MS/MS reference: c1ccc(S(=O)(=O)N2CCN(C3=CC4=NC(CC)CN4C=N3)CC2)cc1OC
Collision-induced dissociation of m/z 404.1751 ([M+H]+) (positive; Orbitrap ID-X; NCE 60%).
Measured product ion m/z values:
122.059 (rel. 9) C5H6N4+
136.074 (rel. 6) C6H8N4+
149.082 (rel. 13) C7H9N4+
149.095 (rel. 31) C8H11N3+
150.090 (rel. 18) C7H10N4+
163.097 (rel. 8) C8H11N4+
163.111 (rel. 24) C9H13N3+
177.114 (rel. 38) C9H13N4+
178.121 (rel. 100) C9H14N4+
191.129 (rel. 62) C10H15N4+
203.129 (rel. 4) C11H15N4+
204.124 (rel. 9) C10H14N5+
205.145 (rel. 29) C11H17N4+
218.140 (rel. 5) C11H16N5+
232.156 (rel. 48) C12H18N5+
404.175 (rel. 9) C19H26N5O3S+
